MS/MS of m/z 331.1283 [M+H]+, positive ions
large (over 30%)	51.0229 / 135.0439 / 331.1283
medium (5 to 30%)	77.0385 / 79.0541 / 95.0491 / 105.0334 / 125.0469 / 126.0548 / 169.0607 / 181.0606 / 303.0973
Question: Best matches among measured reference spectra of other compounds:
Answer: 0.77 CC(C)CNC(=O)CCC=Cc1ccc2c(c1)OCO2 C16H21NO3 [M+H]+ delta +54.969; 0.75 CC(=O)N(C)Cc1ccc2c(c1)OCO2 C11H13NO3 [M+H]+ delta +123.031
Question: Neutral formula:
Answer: C17H18N2O5
Question: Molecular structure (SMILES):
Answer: CCOc1cn(C)c(C(=O)NCc2ccc3c(c2)OCO3)cc1=O
Question: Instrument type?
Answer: Orbitrap ID-X, MSn scans merged into one pseudo-MS2
Question: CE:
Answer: NCE 20/40/45/60 merged
